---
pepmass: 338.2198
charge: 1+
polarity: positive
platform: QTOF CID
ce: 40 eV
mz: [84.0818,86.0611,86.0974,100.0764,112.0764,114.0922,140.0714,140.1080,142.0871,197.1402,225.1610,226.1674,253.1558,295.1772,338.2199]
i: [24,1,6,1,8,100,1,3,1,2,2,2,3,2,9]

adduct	[M+H]+
formula	C16H27N5O3
smiles	CCN1CCOC(C(=O)N2CCC(c3nc(N(C)C)no3)CC2)C1
name	5-[1-(4-ethylmorpholine-2-carbonyl)piperidin-4-yl]-N,N-dimethyl-1,2,4-oxadiazol-3-amine
